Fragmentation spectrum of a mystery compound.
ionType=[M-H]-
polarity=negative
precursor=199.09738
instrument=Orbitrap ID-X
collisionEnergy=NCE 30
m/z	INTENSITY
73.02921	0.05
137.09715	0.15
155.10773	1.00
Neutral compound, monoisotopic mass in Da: 200.1049
What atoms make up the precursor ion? C10H15O4-
Annotated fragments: 155.10773 C9H15O2-; 137.09715 C9H13O-; 73.02921 C3H5O2-
Fragment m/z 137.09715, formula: C9H13O-
What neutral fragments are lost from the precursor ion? CO2 (carbon dioxide) to 155.10773
Anyone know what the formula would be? C10H16O4
What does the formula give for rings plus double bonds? 3
Compound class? Lipids and lipid-like molecules > Fatty Acyls > Fatty acids and conjugates
Substructure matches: carboxylic acid
What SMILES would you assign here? CC(CC=CCC(C)C(=O)O)C(=O)O
